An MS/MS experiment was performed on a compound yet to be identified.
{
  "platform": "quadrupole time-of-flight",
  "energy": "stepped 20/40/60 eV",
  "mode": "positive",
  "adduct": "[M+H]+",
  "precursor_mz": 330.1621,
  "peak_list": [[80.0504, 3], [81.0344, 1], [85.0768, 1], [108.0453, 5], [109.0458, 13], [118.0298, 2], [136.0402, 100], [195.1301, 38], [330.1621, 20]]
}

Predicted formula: C18H20FN3O2. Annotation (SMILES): N1(Cc2cccc(F)c2)CCN(C(=O)c2c[nH]c(=O)cc2C)CC1.
